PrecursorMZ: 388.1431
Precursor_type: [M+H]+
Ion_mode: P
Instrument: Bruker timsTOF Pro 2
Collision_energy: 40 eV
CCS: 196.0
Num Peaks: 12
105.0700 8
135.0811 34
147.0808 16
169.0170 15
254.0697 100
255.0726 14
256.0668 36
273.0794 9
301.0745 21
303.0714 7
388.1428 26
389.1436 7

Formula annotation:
C20H22ClN3O3
Give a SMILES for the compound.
COc1cccc2c1CCN(c1ncc(C(=O)N3CCOCC3)cc1Cl)C2
